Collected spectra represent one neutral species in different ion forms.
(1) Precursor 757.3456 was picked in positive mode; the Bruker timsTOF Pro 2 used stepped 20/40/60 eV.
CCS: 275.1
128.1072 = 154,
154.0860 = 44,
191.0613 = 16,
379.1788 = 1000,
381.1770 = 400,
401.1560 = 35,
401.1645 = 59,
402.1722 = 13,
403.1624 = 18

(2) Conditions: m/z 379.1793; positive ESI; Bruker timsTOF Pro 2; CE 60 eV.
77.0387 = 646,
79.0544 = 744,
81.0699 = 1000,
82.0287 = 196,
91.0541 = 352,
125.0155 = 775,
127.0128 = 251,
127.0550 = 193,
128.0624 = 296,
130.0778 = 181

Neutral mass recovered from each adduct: 378.1692 from 757.3456 as [2M+H]+, 378.1720 from 379.1793 as [M+H]+.
{"formula": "C20H27ClN2O3", "fragments": "from the [M+H]+ precursor, 125.0155 C7H6Cl+; 91.0541 C7H7+; 81.0699 C6H9+; 79.0544 C6H7+; 77.0387 C6H5+", "smiles": "O=C(NCC1(c2cccc(Cl)c2)CCOCC1)N1CC(C2CCOC2)C1"}
